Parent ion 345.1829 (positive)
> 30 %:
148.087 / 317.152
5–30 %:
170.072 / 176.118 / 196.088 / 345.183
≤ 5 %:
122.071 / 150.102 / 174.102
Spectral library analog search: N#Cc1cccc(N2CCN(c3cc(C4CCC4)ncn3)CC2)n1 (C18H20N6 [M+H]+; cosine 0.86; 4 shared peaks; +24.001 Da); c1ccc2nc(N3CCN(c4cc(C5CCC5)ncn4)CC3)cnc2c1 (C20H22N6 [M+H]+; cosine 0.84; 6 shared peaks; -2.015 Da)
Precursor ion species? [M+H]+
What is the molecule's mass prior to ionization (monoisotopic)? 344.1761
Formulas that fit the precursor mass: C18H29ClO4 (+0.5 ppm), C13H26F2N2O6 (-0.8 ppm), C17H21FN6O (-1.3 ppm); 27 CHNOPSFCl formulas within 5 ppm
What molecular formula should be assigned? C17H21FN6O
Substructures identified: piperazine, pyrimidine, aryl fluoride
Suggested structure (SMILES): Cc1nc(N2CCN(c3cc(C4CCC4)ncn3)CC2)[nH]c(=O)c1F
Which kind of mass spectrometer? Orbitrap ID-X
Collision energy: NCE 45%
